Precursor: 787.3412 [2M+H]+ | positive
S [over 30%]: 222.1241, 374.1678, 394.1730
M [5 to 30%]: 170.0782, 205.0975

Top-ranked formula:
C20H22F3N3O2
Top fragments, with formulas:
374.1678 C20H22F2N3O2+; 222.1241 C11H16N3O2+; 205.0975 C11H13N2O2+; 170.0782 C9H10F2N+
Rings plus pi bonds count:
10
Which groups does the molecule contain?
amide; urea; benzene ring; trifluoromethyl
Putative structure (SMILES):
CC(NC(=O)NCc1ccc(C(=O)N(C)C)cc1)c1ccc(C(F)(F)F)cc1
Instrument:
Bruker timsTOF Pro 2
Energy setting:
40 eV
Collision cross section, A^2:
253.3
